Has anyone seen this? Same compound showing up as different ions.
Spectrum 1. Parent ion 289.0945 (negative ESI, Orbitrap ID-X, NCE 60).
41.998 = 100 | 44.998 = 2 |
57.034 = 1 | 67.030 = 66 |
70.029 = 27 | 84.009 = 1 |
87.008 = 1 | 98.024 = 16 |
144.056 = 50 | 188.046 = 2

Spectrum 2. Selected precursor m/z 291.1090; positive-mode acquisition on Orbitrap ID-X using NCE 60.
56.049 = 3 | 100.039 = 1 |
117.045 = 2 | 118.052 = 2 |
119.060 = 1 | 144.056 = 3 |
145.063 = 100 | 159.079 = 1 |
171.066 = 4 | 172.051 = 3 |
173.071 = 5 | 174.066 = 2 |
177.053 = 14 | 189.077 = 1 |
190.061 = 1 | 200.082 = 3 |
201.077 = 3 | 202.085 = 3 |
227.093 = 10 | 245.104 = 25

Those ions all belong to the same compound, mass 290.1018 from 289.0945 as [M-H]-; 290.1017 from 291.1090 as [M+H]+.
1. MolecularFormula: C13H14N4O4
2. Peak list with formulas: from the [M-H]- precursor, 144.056 C8H6N3-; 98.024 C4H4NO2-; 70.029 C3H4NO-; 67.030 C3H3N2-; 41.998 CNO-
3. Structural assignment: CC(O)(CNC(=O)c1ccc(-n2ccnc2)nc1)C(=O)O
